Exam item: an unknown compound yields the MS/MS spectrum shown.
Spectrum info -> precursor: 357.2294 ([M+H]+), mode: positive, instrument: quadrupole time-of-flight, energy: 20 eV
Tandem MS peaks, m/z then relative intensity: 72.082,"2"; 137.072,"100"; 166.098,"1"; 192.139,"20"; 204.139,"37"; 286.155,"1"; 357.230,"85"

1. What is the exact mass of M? 356.2212
2. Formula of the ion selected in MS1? C20H29N4O2+
3. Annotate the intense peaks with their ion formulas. 204.139 C13H18NO+, 192.139 C12H18NO+, 137.072 C7H9N2O+
4. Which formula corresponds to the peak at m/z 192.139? C12H18NO+
5. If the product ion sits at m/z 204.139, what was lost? C7H11N3O
6. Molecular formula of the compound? C20H28N4O2
7. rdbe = 9
8. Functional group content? amide; tertiary amine; benzene ring; morpholine; pyrazole
9. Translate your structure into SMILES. CCN1CCOC(CNC(=O)c2c(C)nn(C)c2C)C1c1ccccc1
